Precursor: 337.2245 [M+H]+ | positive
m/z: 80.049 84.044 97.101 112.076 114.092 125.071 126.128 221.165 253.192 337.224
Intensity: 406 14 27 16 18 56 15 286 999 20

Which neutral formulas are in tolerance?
C14H29FN4O4 (-0.2 ppm), C17H28N4O3 (+3.2 ppm), C16H32O7 (+7.2 ppm); 18 CHNOPSFCl formulas within 10 ppm
Which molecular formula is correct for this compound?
C17H28N4O3
Main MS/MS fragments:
253.192 C14H25N2O2+; 221.165 C13H21N2O+; 125.071 C6H9N2O+; 80.049 C5H6N+
Annotated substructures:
amide; methoxy; tertiary amine; pyrrolidine
Structure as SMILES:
n1nc(C2CC(OC)CN2CC(=O)NCC2CCCCC2)oc1C
What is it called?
N-(cyclohexylmethyl)-2-[(2R,4S)-4-methoxy-2-(5-methyl-1,3,4-oxadiazol-2-yl)pyrrolidin-1-yl]acetamide
Which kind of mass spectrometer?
Bruker timsTOF Pro 2
Which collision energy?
20/40/60 eV combined
Collision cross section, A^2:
189.1
